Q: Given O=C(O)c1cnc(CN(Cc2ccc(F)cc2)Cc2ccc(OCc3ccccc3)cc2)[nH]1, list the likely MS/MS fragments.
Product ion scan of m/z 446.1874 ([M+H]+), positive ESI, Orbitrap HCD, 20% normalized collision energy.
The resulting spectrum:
359.1275 4
239.1340 4
197.0963 62 C14H13O+
91.0541 100 C7H7+
